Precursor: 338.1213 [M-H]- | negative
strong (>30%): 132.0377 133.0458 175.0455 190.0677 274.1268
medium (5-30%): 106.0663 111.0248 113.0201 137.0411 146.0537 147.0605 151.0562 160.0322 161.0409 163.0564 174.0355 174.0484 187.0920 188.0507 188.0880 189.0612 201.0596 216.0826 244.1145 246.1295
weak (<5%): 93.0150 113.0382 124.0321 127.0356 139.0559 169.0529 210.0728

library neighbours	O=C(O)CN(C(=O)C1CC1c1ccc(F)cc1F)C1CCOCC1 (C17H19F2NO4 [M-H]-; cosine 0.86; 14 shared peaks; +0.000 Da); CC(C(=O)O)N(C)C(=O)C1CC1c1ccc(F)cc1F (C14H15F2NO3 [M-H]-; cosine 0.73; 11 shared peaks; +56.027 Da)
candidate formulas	C17H19F2NO4 (+1.1 ppm), C11H23FN5O2PS (-2.5 ppm), C12H23ClFN5OS (-3.0 ppm); 54 CHNOPSFCl formulas within 10 ppm
formula	C17H19F2NO4
precursor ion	C17H18F2NO4-
rdbe	8
smiles	O=C(O)CN(C(=O)C1CC1c1c(F)cccc1F)C1CCOCC1
instrument	Bruker timsTOF Pro 2
collision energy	40 eV
ccs	183.0
